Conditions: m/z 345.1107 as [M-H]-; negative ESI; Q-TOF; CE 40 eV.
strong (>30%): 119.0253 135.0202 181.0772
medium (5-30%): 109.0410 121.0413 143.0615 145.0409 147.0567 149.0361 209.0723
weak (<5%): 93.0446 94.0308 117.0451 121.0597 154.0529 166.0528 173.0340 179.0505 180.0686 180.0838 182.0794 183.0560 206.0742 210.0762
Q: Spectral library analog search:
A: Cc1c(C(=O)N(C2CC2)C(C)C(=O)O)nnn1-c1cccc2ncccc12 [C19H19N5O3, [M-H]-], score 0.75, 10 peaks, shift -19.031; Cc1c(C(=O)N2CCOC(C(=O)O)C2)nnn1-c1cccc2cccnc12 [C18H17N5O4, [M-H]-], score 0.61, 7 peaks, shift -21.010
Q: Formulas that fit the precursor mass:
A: C18H14N6O2 (+0.4 ppm), C16H24FO3PS (+3.5 ppm), C17H18N2O6 (+4.3 ppm), C17H19ClN4O2 (-4.8 ppm); 85 CHNOPSFCl formulas within 10 ppm
Q: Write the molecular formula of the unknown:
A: C18H14N6O2
Q: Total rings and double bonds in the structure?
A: 15
Q: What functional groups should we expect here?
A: amide; benzene ring; pyridine
Q: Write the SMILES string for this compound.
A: O=C(Nc1ncccc1O)c1nnn(-c2cccc3ncccc23)c1C
Q: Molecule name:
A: N-(3-hydroxypyridin-2-yl)-5-methyl-1-(quinolin-5-yl)-1H-1,2,3-triazole-4-carboxamide
